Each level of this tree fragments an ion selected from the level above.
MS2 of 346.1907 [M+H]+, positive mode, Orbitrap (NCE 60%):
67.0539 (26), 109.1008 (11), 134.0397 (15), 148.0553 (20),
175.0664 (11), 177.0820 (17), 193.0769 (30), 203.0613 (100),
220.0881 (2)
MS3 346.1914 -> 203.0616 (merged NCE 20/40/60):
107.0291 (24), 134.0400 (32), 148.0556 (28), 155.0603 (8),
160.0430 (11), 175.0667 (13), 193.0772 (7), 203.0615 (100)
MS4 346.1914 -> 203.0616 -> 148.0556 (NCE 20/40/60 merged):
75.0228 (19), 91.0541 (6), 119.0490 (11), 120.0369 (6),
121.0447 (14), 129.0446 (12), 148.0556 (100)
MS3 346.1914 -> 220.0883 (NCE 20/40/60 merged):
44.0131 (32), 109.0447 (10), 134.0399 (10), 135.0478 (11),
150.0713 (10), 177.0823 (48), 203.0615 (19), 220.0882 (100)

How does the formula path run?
C19H25FN3O2+ -(C8H17NO)-> C11H8FN2O+ -(C2HNO)-> C9H7FN+
C19H25FN3O2+ -(C8H14O)-> C11H11FN3O+
Q: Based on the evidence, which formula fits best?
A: C19H24FN3O2
Q: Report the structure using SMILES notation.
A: Cn1cc(-c2ccc(F)c(C(=O)NCC3(C)CCCCC3O)c2)cn1
